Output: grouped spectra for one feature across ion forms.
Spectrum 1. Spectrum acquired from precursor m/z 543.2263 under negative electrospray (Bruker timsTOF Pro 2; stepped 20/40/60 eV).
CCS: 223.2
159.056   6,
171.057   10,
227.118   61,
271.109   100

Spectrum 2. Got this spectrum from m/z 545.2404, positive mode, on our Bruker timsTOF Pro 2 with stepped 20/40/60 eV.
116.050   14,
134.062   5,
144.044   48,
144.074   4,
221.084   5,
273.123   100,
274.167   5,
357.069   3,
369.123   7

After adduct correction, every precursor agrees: 272.1168 from 543.2263 as [2M-H]-, 272.1166 from 545.2404 as [2M+H]+.
formula: C15H16N2O3
fragments: from the [2M-H]- precursor, 271.109 C15H15N2O3-, 227.118 C14H15N2O-, 171.057 C10H7N2O-, 159.056 C9H7N2O-
smiles: O=C(O)C1CCCN(C(=O)c2ccc3[nH]ccc3c2)C1
